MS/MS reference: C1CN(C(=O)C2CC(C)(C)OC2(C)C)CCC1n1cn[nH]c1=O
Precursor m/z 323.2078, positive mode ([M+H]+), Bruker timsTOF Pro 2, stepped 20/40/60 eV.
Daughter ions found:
MZ: [84.081, 86.035, 97.065, 109.102, 110.061, 124.051, 152.082, 169.109, 195.088, 265.166, 305.198, 323.207]
height: [3, 9, 2, 12, 3, 7, 4, 9, 55, 8, 100, 7]
